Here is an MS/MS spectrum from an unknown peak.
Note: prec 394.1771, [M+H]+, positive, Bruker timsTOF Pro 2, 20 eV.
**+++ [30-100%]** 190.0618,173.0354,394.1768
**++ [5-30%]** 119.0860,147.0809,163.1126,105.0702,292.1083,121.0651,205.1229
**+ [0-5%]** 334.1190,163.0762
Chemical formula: C22H23N3O4
What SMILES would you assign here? Cc1ccc(C(CC(=O)OC(C)C)NC(=O)c2cnc3ccccn3c2=O)cc1
Compound: propan-2-yl 3-(4-methylphenyl)-3-({4-oxo-4H-pyrido[1,2-a]pyrimidin-3-yl}formamido)propanoate
